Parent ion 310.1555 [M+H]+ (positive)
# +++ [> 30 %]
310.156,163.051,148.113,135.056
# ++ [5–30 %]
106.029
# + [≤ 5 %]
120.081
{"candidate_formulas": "C12H25Cl2N5 (-1.5 ppm), C18H19N3O2 (+1.6 ppm), C11H24FN5S2 (+8.1 ppm); 26 CHNOPSFCl formulas within 10 ppm", "formula": "C18H19N3O2", "smiles": "CC1CCN(C(=O)CNC(=O)c2cccnc2)c2ccccc21", "instrument": "Bruker timsTOF Pro 2", "collision_energy": "20 eV", "ccs": "186.8"}
